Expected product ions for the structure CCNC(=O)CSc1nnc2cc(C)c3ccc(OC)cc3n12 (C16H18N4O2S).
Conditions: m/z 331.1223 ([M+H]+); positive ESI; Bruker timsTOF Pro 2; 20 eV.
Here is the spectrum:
244.0547 <13%>
286.0652 <100%>
288.0626 <7%>
331.1226 <50%>
CCS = 174.7
